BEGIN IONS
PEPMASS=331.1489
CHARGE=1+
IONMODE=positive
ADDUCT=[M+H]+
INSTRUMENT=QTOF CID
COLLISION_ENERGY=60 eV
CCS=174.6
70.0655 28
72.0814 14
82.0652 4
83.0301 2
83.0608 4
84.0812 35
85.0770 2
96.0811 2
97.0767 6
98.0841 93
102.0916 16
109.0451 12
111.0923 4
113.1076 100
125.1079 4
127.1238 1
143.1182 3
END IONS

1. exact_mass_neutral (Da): 330.1413
2. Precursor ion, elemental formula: C15H24FN2O3S+
3. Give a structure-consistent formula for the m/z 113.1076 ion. C6H13N2+
4. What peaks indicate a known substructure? 109.0451 = fluorobenzyl
5. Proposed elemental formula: C15H23FN2O3S
6. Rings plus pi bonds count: 5
7. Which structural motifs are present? alcohol; tertiary amine; sulfonamide; benzene ring; piperazine; aryl fluoride
8. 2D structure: Cc1c(F)cccc1S(=O)(=O)N1CCN(CC(C)O)CC1C
